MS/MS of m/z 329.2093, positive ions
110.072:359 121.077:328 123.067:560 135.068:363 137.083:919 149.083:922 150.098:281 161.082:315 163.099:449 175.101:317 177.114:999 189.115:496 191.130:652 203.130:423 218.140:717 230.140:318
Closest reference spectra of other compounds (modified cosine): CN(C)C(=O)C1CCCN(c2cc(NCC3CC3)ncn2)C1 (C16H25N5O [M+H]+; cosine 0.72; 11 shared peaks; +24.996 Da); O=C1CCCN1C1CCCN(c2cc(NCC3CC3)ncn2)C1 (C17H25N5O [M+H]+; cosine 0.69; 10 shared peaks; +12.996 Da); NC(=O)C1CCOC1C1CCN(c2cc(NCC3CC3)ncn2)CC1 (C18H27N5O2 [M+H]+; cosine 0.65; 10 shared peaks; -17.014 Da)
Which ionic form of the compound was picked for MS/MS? [M+H]+
Formula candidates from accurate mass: C19H27F3O (+1.9 ppm), C17H24N6O (+2.6 ppm), C11H26F2N6O3 (-4.3 ppm), C22H26F2 (+5.4 ppm); 25 CHNOPSFCl formulas within 10 ppm
Formula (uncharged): C17H24N6O
Key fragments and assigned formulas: 218.140 C11H16N5+, 191.130 C10H15N4+, 177.114 C9H13N4+, 149.083 C7H9N4+, 137.083 C6H9N4+
How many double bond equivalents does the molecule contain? 9
Identify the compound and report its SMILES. C1CC(Cc2noc(C)n2)CN(c2cc(NCC3CC3)ncn2)C1
Which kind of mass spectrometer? Bruker timsTOF Pro 2
Which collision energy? 60 eV
CCS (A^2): 180.9
